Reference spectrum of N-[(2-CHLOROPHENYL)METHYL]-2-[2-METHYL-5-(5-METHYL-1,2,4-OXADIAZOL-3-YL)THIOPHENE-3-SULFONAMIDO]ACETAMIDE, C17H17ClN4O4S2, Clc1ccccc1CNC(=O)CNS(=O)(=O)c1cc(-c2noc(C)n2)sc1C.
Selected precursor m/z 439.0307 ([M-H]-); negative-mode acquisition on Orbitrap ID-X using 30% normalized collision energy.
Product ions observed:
mz,Abund [%],ion
63.9624,7.5,O2S-
83.0251,64.7,C3H3N2O-
137.0181,12.6,C6H5N2S-
153.0129,19.3,
166.0445,17.4,
184.0185,8.2,
195.0332,9.3,C9H8ClN2O-
197.0487,41.0,C9H10ClN2O-
291.0367,9.7,
333.0583,100.0,
397.0198,21.5,C15H14ClN4O3S2-
439.0306,7.5,C17H16ClN4O4S2-
